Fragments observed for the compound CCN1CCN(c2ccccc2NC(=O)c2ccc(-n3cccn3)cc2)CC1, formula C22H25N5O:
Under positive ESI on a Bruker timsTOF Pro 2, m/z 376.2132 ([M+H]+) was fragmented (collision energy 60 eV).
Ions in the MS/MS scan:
pic 171.056 / 1.00 [C10H7N2O+]; pic 143.061 / 0.97 [C9H7N2+]; pic 116.050 / 0.76 [C8H6N+]; pic 142.053 / 0.25 [C9H6N2+]; pic 117.045 / 0.18 [C7H5N2+]; pic 89.039 / 0.11 [C7H5+]; pic 115.054 / 0.09 [C9H7+]; pic 102.034 / 0.02 [C7H4N+]; pic 157.076 / 0.02 [C10H9N2+]; pic 90.034 / 0.02 [C6H4N+]
CCS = 196.5
